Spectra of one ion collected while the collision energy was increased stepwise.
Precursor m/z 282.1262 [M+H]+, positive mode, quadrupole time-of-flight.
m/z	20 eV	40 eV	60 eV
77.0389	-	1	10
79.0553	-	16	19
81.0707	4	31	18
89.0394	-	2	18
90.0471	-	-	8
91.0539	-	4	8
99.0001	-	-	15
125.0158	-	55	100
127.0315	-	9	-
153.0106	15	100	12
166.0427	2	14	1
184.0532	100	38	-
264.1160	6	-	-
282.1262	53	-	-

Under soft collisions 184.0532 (C9H11ClNO+) leads; under hard collisions 125.0158 (C7H6Cl+) leads.
1. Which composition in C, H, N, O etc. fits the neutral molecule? C15H20ClNO2
2. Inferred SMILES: Cc1c(Cl)cccc1C(=O)N(C)C1CCC(O)CC1
